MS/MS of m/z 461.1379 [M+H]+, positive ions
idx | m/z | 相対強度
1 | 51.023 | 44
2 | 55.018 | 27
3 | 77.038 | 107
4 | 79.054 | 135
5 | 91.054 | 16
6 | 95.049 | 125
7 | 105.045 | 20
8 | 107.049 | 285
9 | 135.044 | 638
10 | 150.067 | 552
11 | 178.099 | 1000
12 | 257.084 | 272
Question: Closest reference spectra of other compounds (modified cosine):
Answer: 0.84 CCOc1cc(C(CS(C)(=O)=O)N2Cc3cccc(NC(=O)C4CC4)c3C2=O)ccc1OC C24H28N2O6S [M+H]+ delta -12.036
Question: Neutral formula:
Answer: C22H24N2O7S
Question: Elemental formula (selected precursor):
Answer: C22H25N2O7S+
Question: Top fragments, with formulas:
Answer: 257.084 C12H17O4S+, 178.099 C11H14O2+, 150.067 C9H10O2+, 135.044 C8H7O2+, 107.049 C7H7O+, 95.049 C6H7O+, 79.054 C6H7+, 77.038 C6H5+
Question: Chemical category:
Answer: Isoindolines
Question: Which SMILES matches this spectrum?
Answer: CCOc1cc(C(CS(C)(=O)=O)N2C(=O)c3cccc(NC(C)=O)c3C2=O)ccc1OC
Question: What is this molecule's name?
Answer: Apremilast
Question: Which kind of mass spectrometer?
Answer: Orbitrap ID-X, MSn scans merged into one pseudo-MS2
Question: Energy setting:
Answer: stepped or merged NCE 15/20/40/60
